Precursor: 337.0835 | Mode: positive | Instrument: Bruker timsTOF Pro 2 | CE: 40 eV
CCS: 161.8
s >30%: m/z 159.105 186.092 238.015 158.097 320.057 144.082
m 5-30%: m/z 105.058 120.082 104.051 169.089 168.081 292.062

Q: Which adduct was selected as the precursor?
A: [M+H]+
Q: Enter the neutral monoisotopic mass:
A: 336.0755
Q: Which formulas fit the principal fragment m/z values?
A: 320.057 C13H13F3NO3S+, 238.015 C8H7F3NO2S+, 169.089 C12H11N+
Q: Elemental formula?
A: C13H15F3N2O3S
Q: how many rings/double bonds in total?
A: 6
Q: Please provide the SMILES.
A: NC(=O)C1CCN(c2ccccc2S(=O)(=O)C(F)(F)F)CC1
